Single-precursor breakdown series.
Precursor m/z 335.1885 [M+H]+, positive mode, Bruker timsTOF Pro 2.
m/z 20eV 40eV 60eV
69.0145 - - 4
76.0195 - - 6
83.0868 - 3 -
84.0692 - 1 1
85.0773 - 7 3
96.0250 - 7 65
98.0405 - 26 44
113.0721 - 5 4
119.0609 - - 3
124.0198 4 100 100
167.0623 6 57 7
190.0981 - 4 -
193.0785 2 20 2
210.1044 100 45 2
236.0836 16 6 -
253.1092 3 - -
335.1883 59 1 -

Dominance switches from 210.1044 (C10H13FN3O+) to 124.0198 (C6H3FNO+) across the collision energy range.
FRAGMENTS	236.0836 C11H11FN3O2+; 210.1044 C10H13FN3O+; 193.0785 C10H10FN2O+; 167.0623 C8H8FN2O+; 124.0198 C6H3FNO+; 98.0405 C5H5FN+; 96.0250 C5H3FN+
FORMULA	C17H23FN4O2
SMILES	O=C(NC1CCCCC1)N1CCN(C(=O)c2ccncc2F)CC1
